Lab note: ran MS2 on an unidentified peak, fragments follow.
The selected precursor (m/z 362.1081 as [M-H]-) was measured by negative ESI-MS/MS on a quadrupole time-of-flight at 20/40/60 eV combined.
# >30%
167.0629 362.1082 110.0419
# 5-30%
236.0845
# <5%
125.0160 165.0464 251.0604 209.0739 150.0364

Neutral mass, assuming [M-H]-: 362.1081 + 1.0073 = 363.1154 Da.
Of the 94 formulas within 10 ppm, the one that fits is C18H19ClFN3O2 (+1.1 ppm, RDBE 10).
Which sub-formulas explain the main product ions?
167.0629 C8H8FN2O-, loss of C10H10ClNO
165.0464 C8H6FN2O-, loss of C10H12ClNO
125.0160 C7H6Cl-, loss of C11H12FN3O2
110.0419 C6H5FN-, loss of C12H13ClN2O2
Interpreted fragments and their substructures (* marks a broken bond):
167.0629 *NCC(=O)Nc1ccc(F)cc1
165.0464 *NCC(=O)Nc1ccc(F)cc1
125.0160 *Cc1ccccc1Cl
110.0419 *Nc1ccc(F)cc1
Final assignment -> 2-{[(2-chlorophenyl)methyl](methyl)amino}-N-{[(4-fluorophenyl)carbamoyl]methyl}acetamide, C18H19ClFN3O2, CN(CC(=O)NCC(=O)Nc1ccc(F)cc1)Cc1ccccc1Cl
